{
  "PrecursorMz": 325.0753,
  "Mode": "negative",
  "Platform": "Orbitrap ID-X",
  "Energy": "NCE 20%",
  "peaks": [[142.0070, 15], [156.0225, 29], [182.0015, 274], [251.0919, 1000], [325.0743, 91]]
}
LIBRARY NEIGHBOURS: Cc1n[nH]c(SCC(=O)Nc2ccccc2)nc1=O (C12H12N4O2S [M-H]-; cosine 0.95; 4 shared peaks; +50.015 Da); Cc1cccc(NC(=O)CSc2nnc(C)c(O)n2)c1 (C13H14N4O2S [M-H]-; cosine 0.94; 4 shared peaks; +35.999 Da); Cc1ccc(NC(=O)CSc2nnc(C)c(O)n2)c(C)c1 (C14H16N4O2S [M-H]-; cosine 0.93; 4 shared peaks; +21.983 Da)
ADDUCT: [M-H]-
NEUTRAL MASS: 326.0837
FORMULA: C16H14N4O2S
FRAGMENTS: 182.0015 C6H4N3O2S-
SMILES: Cc1n[nH]c(SCC(=O)Nc2ccc3ccccc3c2)nc1=O
